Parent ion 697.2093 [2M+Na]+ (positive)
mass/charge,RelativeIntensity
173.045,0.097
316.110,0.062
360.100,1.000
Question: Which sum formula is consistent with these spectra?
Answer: C15H19N3O4S
Question: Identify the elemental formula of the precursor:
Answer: C30H38N6NaO8S2+
Question: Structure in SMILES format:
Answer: CC(C)Cn1cnc(S(=O)(=O)N(C)c2ccccc2C(=O)O)c1
Question: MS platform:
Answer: Bruker timsTOF Pro 2
Question: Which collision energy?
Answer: 20/40/60 eV combined
Question: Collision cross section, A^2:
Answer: 255.4
